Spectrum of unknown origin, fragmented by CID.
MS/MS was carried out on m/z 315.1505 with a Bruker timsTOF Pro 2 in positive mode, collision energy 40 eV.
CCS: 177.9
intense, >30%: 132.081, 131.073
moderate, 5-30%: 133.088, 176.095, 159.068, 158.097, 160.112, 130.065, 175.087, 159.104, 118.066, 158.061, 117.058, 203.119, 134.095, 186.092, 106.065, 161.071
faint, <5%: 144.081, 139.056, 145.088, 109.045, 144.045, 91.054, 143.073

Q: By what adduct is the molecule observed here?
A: [M+H]+
Q: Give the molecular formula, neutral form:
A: C18H19FN2O2
Q: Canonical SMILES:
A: c1cc(F)ccc1OCCN1CCCc2c(C(N)=O)cccc21
